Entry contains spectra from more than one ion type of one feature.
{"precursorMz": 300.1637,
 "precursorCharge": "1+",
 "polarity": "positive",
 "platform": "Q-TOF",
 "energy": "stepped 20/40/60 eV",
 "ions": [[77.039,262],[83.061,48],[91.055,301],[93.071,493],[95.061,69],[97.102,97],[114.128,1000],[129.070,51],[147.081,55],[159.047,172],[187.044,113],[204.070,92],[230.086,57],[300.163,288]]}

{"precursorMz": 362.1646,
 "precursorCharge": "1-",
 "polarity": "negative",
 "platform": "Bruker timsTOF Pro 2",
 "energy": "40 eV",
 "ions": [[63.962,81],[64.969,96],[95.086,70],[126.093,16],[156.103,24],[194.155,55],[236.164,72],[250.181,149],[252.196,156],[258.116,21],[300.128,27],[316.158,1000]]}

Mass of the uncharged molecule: 317.1670 from 300.1637 as [M+H-H2O]+, 317.1664 from 362.1646 as [M+HCOO]-.
{"formula": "C15H27NO4S", "fragments": "from the [M+HCOO]- precursor, 316.158 C15H26NO4S-; 252.196 C15H26NO2-; 250.181 C15H24NO2-; 64.969 HO2S-; 63.962 O2S-", "smiles": "CC(C)C(NC(=O)C1CC12CCS(=O)(=O)CC2)C(C)(C)O"}
